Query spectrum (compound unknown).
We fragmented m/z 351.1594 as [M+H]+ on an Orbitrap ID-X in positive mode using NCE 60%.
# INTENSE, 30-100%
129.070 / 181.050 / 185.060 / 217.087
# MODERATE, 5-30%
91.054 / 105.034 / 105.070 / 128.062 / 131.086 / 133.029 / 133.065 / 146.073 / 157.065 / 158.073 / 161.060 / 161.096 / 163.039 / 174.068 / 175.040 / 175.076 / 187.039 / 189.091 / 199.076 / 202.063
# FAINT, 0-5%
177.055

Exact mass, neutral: 350.1518
Formula, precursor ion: C22H23O4+
What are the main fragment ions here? 217.087 C13H13O3+; 185.060 C12H9O2+; 174.068 C11H10O2+; 161.096 C11H13O+; 158.073 C11H10O+; 157.065 C11H9O+; 133.029 C8H5O2+; 129.070 C10H9+
Deduce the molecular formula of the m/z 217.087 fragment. C13H13O3+
Which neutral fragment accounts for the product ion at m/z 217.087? C9H10O
Which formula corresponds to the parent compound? C22H22O4
What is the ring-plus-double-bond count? 12
Name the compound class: 1-benzopyrans
Which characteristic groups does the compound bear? ketone; methoxy; benzene ring
Predicted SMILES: COc1ccc(C=CC(=O)c2ccc(OC)c3c2OC(C)(C)C=C3)cc1
Which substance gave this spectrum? Millepachine
